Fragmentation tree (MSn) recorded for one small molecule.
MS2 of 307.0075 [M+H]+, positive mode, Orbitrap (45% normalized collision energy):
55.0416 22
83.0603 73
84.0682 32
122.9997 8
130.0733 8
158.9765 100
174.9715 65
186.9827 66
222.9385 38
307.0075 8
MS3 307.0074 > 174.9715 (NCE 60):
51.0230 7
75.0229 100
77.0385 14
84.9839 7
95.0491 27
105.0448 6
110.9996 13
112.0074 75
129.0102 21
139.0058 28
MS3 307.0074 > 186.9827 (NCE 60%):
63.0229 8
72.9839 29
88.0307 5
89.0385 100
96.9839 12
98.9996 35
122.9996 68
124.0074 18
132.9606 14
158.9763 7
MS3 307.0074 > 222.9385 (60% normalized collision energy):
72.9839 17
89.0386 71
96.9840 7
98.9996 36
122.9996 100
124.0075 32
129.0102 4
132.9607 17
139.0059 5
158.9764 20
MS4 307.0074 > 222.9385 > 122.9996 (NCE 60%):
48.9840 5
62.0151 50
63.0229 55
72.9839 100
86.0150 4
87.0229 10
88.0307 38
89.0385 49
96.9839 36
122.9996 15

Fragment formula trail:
C11H13Cl2N2O2S+ -(C4H8N2)-> C7H5Cl2O2S+ -(ClHO2S)-> C7H4Cl+
What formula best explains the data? C11H12Cl2N2O2S. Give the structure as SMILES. CC1=NCCN1S(=O)(=O)c1cc(C)c(Cl)cc1Cl.
